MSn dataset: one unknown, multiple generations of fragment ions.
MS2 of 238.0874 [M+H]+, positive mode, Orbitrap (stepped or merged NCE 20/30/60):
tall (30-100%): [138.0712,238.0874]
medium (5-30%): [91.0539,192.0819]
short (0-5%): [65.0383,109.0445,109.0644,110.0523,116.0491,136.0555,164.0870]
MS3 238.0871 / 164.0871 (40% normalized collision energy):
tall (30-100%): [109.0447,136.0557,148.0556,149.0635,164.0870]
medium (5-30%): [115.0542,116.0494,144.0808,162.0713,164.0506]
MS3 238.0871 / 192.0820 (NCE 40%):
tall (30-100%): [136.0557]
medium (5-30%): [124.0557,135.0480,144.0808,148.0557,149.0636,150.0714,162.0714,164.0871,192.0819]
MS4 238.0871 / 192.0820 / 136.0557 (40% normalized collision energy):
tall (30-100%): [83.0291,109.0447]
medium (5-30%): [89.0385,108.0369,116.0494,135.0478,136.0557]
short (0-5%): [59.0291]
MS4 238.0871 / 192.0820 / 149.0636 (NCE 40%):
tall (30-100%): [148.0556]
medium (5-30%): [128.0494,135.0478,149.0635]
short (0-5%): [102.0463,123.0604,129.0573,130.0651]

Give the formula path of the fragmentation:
C12H13FNO3+, minus C2H2O3 gives C10H11FN+
C12H13FNO3+, minus CH2O2 gives C11H11FNO+, minus C3H4O gives C8H7FN+
C12H13FNO3+, minus CH2O2 gives C11H11FNO+, minus C2H3O gives C9H8FN+
{"formula": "C12H12FNO3", "smiles": "Cc1ccc(N2CC(C(=O)O)CC2=O)c(F)c1", "name": "1-(2-fluoro-4-methylphenyl)-5-oxopyrrolidine-3-carboxylic acid"}
